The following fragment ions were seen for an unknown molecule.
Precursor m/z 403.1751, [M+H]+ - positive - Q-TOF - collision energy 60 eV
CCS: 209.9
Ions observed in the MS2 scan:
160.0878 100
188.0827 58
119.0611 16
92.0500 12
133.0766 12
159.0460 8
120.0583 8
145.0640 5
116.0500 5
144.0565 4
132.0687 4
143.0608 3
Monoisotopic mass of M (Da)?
402.1667
Which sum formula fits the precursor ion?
C21H22F3N4O+
Major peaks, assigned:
188.0827 C10H10N3O+, 143.0608 C9H7N2+
Fragment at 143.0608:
C9H7N2+
To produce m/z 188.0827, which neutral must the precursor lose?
C11H12F3N
Neutral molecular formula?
C21H21F3N4O
Sum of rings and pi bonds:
12
Key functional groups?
amide; benzene ring; pyridine; pyrazole; trifluoromethyl
Tentative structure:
n1c(C)c(C(=O)NC2CC(c3ccc(C(F)(F)F)cc3)C2)cc2c(C)nn(C)c12
